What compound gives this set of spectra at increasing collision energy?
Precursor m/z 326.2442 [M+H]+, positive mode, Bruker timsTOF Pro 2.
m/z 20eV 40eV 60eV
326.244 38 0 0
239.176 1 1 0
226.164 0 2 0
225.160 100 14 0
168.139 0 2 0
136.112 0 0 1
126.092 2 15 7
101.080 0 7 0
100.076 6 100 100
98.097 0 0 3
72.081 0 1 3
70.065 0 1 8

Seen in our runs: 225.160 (C12H21N2O2+) tops the low-energy scan, 100.076 (C5H10NO+) tops the high-energy scan.
Fragments	225.160 C12H21N2O2+, 126.092 C7H12NO+, 100.076 C5H10NO+
Formula	C17H31N3O3
Smiles	COC1CCN(C2CCCC2N(C)C(=O)CN2CCOCC2)C1
